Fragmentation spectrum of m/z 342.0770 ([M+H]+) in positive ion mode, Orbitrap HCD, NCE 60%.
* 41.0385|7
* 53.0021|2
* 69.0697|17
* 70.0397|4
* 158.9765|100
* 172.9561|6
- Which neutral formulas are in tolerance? C15H17Cl2N3O2 (-0.2 ppm), C18H12FNO5 (-0.7 ppm), C12H21FNO3PS2 (+3.7 ppm); 47 CHNOPSFCl formulas within 5 ppm
- Candidate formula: C15H17Cl2N3O2
- Ring/double-bond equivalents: 8
- Structural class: Benzene and substituted derivatives / Halobenzenes
- SMILES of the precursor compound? CCCC1COC(Cn2cncn2)(c2ccc(Cl)cc2Cl)O1
- Chemical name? Propiconazole
